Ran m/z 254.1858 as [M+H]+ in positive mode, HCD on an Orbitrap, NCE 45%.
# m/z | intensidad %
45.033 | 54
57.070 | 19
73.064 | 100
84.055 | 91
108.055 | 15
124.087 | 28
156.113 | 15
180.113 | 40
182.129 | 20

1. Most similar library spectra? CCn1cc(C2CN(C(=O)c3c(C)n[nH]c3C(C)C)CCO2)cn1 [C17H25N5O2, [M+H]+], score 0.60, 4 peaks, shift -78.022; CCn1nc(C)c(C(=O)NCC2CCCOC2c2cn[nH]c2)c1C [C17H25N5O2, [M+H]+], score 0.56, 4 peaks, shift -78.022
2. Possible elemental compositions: C8H24ClN7 (+1.4 ppm), C13H23N3O2 (-2.0 ppm)
3. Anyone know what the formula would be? C13H23N3O2
4. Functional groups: amide; methoxy; pyrazole
5. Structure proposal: C(C)(COC)n1ccc(NC(=O)CC(C)(C)C)n1
